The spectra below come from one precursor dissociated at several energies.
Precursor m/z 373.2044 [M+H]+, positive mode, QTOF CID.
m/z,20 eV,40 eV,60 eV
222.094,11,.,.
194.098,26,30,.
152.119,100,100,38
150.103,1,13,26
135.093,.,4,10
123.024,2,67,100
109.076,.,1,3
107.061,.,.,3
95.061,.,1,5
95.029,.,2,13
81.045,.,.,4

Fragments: 222.094 C12H13FNO2+; 194.098 C11H13FNO+; 123.024 C7H4FO+; 95.029 C6H4F+
Formula: C20H25FN4O2
Smiles: CC(C)C(NC(=O)c1ccccc1F)C(=O)N1CCC(c2ccn[nH]2)CC1
Name: 2-fluoro-N-{3-methyl-1-oxo-1-[4-(1H-pyrazol-5-yl)piperidin-1-yl]butan-2-yl}benzamide
